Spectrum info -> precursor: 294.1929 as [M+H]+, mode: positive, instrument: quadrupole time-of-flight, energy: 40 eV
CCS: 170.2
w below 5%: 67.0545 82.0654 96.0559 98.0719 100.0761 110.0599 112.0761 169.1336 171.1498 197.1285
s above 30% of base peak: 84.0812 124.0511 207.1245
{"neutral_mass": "293.1852", "precursor_ion": "C14H24N5O2+", "fragments": "207.1245 C10H15N4O+, 197.1285 C10H17N2O2+, 171.1498 C9H19N2O+, 124.0511 C5H6N3O+, 112.0761 C6H10NO+, 100.0761 C5H10NO+, 96.0559 C4H6N3+, 84.0812 C5H10N+", "neutral_losses": "C4H9NO (morpholine) to 207.1245", "diagnostic_ions": "100.0761 = methylene-morpholinium", "formula": "C14H23N5O2", "rdbe": "6", "groups": "tertiary amine; urea; morpholine; pyrrolidine; pyrazole", "smiles": "C1COCCN1CC1CCCN1C(=O)Nc1ccnn1C", "name": "N-(1-methyl-1H-pyrazol-5-yl)-2-[(morpholin-4-yl)methyl]pyrrolidine-1-carboxamide"}
